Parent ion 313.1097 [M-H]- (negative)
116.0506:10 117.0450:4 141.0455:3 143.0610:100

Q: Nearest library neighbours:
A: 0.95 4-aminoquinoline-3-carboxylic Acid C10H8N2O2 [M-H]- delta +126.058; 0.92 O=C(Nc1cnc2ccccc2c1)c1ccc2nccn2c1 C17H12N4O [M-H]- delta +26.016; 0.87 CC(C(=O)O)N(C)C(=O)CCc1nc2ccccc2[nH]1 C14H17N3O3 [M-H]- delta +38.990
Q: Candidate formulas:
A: C19H14N4O (+0.7 ppm), C13H21F3O3S (+2.0 ppm), C10H21Cl2FN6 (-6.1 ppm); 47 CHNOPSFCl formulas within 10 ppm
Q: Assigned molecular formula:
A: C19H14N4O
Q: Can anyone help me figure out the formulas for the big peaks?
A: 143.0610 C9H7N2-; 141.0455 C9H5N2-
Q: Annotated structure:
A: O=C(Nc1cnc2ccccc2c1)Nc1cccc2cccnc12
Q: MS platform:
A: Bruker timsTOF Pro 2
Q: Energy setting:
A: 60 eV
Q: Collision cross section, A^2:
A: 179.6
